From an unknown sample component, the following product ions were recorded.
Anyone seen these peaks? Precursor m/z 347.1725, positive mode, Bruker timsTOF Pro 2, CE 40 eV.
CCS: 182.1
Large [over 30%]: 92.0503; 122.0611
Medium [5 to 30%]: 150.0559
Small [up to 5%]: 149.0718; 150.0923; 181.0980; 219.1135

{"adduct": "[M+H]+", "formula": "C17H22N4O4", "smiles": "CCn1cc(OC2COCC2NC(=O)c2ncc(C)cc2OC)cn1", "name": "N-[(3S,4S)-4-[(1-ethyl-1H-pyrazol-4-yl)oxy]oxolan-3-yl]-3-methoxy-5-methylpyridine-2-carboxamide"}
